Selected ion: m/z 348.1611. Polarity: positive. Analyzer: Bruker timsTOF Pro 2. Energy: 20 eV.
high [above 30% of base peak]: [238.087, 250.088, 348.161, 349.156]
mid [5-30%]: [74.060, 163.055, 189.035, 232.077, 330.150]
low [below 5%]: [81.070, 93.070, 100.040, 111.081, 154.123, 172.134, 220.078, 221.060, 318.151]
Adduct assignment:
[M+H]+
Elemental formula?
C19H22FNO4
Enter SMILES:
O1CCN(C(=O)Cc2coc3cc(F)ccc23)CCC12CCOCC2
